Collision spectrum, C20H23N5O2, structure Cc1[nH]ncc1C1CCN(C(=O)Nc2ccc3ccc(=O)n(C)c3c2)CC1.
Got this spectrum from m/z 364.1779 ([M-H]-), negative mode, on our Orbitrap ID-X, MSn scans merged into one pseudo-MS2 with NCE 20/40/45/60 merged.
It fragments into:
107.062:26 120.069:11 156.033:24 164.119:100 173.072:10 184.028:23 199.051:34 364.177:40
